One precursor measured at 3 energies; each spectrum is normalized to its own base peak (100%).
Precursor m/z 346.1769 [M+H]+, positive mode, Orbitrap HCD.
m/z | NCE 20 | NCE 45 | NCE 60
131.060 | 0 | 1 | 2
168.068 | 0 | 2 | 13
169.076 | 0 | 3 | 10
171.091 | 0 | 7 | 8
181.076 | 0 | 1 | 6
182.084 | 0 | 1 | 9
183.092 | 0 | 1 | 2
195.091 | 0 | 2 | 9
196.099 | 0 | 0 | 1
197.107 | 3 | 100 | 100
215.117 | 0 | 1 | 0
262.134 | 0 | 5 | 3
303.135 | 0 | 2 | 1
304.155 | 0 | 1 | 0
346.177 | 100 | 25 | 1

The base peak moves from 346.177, C19H20N7+, at the lowest energy to 197.107, C13H13N2+, at the highest.
What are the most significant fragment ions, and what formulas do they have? 197.107 C13H13N2+, 169.076 C11H9N2+, 168.068 C11H8N2+
Based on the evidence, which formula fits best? C19H19N7
Proposed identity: 2-(1-{5-methyl-[1,2,4]triazolo[1,5-a]pyrimidin-7-yl}piperidin-4-yl)-1,8-naphthyridine
What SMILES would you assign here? Cc1cc(N2CCC(c3ccc4cccnc4n3)CC2)n2ncnc2n1
